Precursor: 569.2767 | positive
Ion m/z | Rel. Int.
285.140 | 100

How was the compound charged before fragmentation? [2M+H]+
So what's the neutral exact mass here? 284.1336
Proposed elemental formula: C14H18F2N2O2
Structure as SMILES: CC(C)c1cc(C(=O)N(CC(F)F)C2CC2)cc(O)n1
MS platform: Bruker timsTOF Pro 2
CE: 20/40/60 eV combined
